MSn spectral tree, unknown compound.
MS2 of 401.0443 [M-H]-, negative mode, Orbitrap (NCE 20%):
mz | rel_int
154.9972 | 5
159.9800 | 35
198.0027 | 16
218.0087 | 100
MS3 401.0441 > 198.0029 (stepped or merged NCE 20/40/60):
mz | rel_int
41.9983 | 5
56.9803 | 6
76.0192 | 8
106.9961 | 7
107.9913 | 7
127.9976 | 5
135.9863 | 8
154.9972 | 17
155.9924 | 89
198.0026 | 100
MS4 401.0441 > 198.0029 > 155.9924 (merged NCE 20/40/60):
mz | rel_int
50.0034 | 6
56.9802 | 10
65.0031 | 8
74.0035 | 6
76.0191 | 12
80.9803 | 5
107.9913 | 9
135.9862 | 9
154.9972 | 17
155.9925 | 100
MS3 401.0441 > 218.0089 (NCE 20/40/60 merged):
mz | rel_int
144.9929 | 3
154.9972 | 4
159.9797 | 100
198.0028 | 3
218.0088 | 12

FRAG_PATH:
C16H15F2N2O4S2- -(C8H10FNO2S)-> C8H5FNO2S- -(C2H2O)-> C6H3FNOS-
C16H15F2N2O4S2- -(C8H9NO2S)-> C8H6F2NO2S-
Formula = C16H16F2N2O4S2
Name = PEPA
Smiles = NC(=O)COc1c(F)cc(SCCNS(=O)(=O)c2ccccc2)cc1F
